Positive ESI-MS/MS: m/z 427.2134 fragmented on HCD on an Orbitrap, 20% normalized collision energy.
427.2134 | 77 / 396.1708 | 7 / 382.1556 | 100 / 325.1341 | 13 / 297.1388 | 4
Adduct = [M+H]+
Formula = C26H26N4O2
Precursor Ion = C26H27N4O2+
Class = Indolecarboxylic acids and derivatives
Smiles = CNC(=O)c1ccc2c(C(=Nc3cccc(CN(C)C)c3)c3ccccc3)c(O)[nH]c2c1
Name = MEK inhibitor
